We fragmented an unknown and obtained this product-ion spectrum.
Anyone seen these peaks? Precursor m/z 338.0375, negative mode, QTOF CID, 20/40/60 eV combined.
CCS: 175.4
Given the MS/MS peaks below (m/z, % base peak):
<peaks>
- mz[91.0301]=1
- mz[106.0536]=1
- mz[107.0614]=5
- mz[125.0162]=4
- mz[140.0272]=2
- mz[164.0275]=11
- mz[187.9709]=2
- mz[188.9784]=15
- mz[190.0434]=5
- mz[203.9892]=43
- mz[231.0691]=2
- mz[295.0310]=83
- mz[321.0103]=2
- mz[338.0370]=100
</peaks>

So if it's [M-H]-, the molecule itself is 338.0375 + 1.0073 = 339.0448 Da.
Of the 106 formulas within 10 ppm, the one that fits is C14H14ClN3O3S (+1.0 ppm, RDBE 9).
Peak-by-peak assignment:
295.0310 C13H12ClN2O2S-, loss of isocyanic acid (CHNO)
203.9892 C7H7ClNO2S-, loss of C7H6N2O
188.9784 C7H6ClO2S-, loss of C7H7N3O
125.0162 C7H6Cl-, loss of C7H7N3O3S
107.0614 C6H7N2-, loss of C8H6ClNO3S
Hence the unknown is Cc1ccc(S(=O)(=O)Nc2cccc(NC(N)=O)c2)cc1Cl, corresponding to C14H14ClN3O3S.
